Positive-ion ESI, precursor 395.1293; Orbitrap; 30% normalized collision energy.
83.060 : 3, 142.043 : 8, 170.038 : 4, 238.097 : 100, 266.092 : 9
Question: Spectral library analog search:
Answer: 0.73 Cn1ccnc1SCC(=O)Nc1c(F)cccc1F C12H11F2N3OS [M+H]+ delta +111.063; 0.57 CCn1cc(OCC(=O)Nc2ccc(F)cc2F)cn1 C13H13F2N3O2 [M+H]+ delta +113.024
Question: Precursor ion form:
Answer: [M+H]+
Question: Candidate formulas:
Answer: C15H21ClF2N4O4 (+0.2 ppm), C11H20ClFN10OS (+1.4 ppm), C17H25Cl2FN2O3 (-1.5 ppm), C14H29F2O4PS2 (+1.8 ppm), C19H18N6O2S (+2.1 ppm); 87 CHNOPSFCl formulas within 5 ppm
Question: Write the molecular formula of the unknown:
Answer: C19H18N6O2S
Question: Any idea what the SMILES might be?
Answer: CCc1nnc(NC(=O)COc2ccc(C)cc2-n2nc3ccccc3n2)s1
